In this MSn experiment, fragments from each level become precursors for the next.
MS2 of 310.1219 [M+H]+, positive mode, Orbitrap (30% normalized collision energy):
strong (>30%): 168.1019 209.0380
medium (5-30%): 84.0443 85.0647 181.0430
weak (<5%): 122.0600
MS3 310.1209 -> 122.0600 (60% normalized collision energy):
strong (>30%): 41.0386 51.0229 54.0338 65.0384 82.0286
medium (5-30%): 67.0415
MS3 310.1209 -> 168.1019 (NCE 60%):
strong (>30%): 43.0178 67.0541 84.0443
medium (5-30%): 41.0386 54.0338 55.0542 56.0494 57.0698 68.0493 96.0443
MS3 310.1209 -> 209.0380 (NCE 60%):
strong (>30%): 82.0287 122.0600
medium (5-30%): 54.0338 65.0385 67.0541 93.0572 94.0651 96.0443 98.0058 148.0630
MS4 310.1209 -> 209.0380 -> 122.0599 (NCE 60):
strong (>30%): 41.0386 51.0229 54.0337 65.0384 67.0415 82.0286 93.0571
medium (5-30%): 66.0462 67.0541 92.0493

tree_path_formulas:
C14H20N3O3S+ -(C7H12N2O2S)-> C7H8NO+
C14H20N3O3S+ -(C5H6N2OS)-> C9H14NO2+
C14H20N3O3S+ -(C5H11NO)-> C9H9N2O2S+ -(C2HNOS)-> C7H8NO+
Anyone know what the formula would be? C14H19N3O3S. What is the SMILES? Cc1cnc2n(c1=O)C(CC(=O)NCC1CCCO1)CS2.
